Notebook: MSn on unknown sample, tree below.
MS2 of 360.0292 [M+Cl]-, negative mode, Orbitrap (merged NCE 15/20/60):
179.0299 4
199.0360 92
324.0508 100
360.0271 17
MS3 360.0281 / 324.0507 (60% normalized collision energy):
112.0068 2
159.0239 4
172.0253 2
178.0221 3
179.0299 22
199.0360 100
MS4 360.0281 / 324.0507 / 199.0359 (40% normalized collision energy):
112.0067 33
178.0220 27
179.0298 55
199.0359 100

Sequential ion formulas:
C15H11Cl2F3N3-, minus ClH gives C15H10ClF3N3-
FORMULA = C15H11ClF3N3
SMILES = Nc1nc2cc(C(F)(F)F)ccc2n1Cc1ccc(Cl)cc1
